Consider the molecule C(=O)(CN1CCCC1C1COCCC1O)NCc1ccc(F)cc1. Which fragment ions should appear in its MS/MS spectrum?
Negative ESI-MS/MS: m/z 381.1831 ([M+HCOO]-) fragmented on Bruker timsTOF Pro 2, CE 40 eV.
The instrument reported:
strong (>30%): 261.140 287.156 317.167 335.176
medium (5-30%): 122.041 150.036 166.067 181.079 193.078 233.109 279.152 299.156
weak (<5%): 148.114 239.049 303.152
CCS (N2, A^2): 186.6
